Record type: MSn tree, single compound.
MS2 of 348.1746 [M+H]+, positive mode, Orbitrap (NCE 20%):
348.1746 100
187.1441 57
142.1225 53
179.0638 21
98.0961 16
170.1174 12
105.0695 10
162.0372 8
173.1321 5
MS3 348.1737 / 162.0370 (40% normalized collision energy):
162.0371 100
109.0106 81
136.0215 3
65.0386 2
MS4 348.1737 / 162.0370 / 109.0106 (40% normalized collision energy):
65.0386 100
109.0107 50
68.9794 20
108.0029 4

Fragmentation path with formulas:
C18H26N3O2S+, minus C9H18N2O2 gives C9H8NS+, minus C3H3N gives C6H5S+
FORMULA	C18H25N3O2S
SMILES	C(O)CC1CCCCN1CC(=O)NCCc1nc2ccccc2s1
